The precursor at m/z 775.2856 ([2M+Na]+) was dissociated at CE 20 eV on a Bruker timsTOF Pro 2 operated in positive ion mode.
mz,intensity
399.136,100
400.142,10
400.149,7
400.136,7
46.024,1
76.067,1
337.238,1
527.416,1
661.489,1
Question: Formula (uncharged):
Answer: C19H22ClFN4O
Question: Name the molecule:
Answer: 3-(4-chloro-1H-pyrazol-1-yl)-N-{[1-(4-fluorophenyl)cyclobutyl]methyl}pyrrolidine-1-carboxamide
Question: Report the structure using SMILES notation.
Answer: C1CC(CNC(=O)N2CCC(n3cc(Cl)cn3)C2)(c2ccc(F)cc2)C1
